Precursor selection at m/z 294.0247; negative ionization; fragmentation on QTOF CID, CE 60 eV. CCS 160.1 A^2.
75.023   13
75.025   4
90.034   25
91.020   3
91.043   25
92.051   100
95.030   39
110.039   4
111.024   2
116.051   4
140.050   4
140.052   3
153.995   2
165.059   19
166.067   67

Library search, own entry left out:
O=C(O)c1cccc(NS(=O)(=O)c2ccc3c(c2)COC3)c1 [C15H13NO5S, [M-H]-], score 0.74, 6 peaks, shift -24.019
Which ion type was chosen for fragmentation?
[M-H]-
What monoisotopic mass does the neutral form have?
295.0315
Best-fit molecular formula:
C13H10FNO4S
Precursor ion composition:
C13H9FNO4S-
Major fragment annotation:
95.030 C6H4F-; 92.051 C6H6N-; 91.043 C6H5N-
SMILES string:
O=C(O)c1cccc(NS(=O)(=O)c2ccccc2F)c1
Structure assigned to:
3-(2-fluorobenzenesulfonamido)benzoic acid
